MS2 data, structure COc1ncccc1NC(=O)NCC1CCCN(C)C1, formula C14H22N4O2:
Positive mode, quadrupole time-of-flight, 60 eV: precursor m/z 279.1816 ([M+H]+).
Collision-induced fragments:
**abundant [>30%]** 136.0281 [C6H4N2O2+] 112.1133 [C7H14N+] 110.0961 [C7H12N+] 110.0477 [C5H6N2O+] 91.0301 [C5H3N2+] 80.0385 [C4H4N2+]
**less abundant [5-30%]** 137.0727 [C7H9N2O+] 119.0236 [C6H3N2O+] 94.0659 [C6H8N+] 93.0449 [C5H5N2+] 92.0379 [C5H4N2+]
